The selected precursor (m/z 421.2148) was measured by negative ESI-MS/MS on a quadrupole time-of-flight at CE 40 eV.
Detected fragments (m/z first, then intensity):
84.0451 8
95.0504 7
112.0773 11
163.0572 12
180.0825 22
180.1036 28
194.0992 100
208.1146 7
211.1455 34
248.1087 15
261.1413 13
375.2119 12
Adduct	[M+HCOO]-
Formula	C21H29FN2O3
Smiles	CC(CC(=O)N1CCC(O)(CNC(=O)CC2(C)CC2)C1)c1cccc(F)c1
Name	N-({1-[3-(3-fluorophenyl)butanoyl]-3-hydroxypyrrolidin-3-yl}methyl)-2-(1-methylcyclopropyl)acetamide
